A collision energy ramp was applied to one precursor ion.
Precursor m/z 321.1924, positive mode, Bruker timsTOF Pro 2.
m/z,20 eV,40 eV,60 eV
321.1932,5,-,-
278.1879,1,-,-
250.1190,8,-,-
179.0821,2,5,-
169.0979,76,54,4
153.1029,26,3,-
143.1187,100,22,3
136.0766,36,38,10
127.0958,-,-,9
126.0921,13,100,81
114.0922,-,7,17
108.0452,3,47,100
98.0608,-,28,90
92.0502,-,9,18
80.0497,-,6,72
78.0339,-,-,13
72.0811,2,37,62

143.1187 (C7H15N2O+) dominates at low energy and 108.0452 (C6H6NO+) at high energy.
Adduct	[M+H]+
Fragments	169.0979 C8H13N2O2+, 153.1029 C8H13N2O+, 143.1187 C7H15N2O+, 136.0766 C8H10NO+, 126.0921 C7H12NO+, 114.0922 C6H12NO+, 108.0452 C6H6NO+, 98.0608 C5H8NO+
Formula	C16H24N4O3
Name	1-[(2-ethoxypyridin-3-yl)methyl]-3-[3-oxo-3-(pyrrolidin-1-yl)propyl]urea
Smiles	C(=O)(NCCC(=O)N1CCCC1)NCc1cccnc1OCC
